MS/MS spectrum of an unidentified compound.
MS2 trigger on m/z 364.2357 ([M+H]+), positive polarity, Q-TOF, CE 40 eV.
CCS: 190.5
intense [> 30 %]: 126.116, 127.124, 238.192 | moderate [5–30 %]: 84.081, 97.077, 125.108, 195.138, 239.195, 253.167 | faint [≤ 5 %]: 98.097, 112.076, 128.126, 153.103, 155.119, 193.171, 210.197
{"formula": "C18H29N5O3", "smiles": "CCC(C(=O)Nc1cc(C)on1)N1CCN(C2CCCCNC2=O)CC1"}
